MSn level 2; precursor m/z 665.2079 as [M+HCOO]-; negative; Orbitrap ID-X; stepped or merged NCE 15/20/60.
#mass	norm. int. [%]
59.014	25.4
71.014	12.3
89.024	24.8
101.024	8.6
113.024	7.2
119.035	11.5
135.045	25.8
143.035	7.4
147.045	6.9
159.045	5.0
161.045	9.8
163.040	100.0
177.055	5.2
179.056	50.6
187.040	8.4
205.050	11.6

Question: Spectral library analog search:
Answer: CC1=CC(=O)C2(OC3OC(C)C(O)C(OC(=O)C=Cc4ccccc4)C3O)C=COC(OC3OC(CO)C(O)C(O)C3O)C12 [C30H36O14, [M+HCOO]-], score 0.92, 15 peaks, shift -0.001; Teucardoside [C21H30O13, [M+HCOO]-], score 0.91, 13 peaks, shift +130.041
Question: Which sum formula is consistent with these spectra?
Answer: C30H36O14
Question: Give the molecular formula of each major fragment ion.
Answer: 205.050 C11H9O4-; 179.056 C6H11O6-; 163.040 C9H7O3-; 135.045 C8H7O2-; 119.035 C4H7O4-; 89.024 C3H5O3-; 71.014 C3H3O2-; 59.014 C2H3O2-
